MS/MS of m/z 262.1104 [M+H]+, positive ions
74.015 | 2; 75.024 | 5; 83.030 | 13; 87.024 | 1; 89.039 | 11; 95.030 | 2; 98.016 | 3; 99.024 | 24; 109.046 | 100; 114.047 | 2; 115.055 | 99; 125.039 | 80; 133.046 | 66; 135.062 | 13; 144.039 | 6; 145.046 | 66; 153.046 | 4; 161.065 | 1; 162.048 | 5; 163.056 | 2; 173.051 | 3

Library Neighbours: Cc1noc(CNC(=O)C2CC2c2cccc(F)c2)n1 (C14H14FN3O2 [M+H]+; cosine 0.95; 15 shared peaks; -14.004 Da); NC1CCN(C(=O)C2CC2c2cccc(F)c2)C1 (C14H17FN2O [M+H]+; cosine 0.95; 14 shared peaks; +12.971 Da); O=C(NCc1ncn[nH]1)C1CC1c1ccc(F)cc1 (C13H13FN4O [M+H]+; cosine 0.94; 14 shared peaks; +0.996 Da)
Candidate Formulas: C11H19NO4S (-1.4 ppm), C12H12FN5O (+2.1 ppm), C8H17F2NO6 (+2.8 ppm), C15H11N5 (+6.4 ppm); 18 CHNOPSFCl formulas within 10 ppm
Formula: C12H12FN5O
Fragments: 145.046 C10H6F+; 133.046 C9H6F+; 109.046 C7H6F+
Diagnostic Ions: 109.046 = fluorobenzyl
Smiles: O=C(NCc1nnn[nH]1)C1CC1c1ccc(F)cc1
Instrument: Bruker timsTOF Pro 2
Collision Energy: 60 eV
Ccs: 164.3
